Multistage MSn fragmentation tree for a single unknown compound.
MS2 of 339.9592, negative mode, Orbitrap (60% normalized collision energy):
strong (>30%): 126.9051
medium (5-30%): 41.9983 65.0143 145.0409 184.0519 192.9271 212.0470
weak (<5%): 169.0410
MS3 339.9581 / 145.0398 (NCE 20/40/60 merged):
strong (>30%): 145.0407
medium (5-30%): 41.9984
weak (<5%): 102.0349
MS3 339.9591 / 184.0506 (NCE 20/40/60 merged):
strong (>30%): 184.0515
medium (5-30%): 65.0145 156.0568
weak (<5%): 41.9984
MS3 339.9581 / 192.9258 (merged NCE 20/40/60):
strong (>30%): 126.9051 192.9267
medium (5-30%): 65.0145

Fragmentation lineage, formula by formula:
C11H7IN3O2-, minus CHIO gives C10H6N3O-
C11H7IN3O2-, minus C8H5NO2 gives C3H2IN2-
ADDUCT	[M-H]-
FORMULA	C11H8IN3O2
SMILES	C(=O)(Nc1[nH]c(=O)ncc1I)c1ccccc1
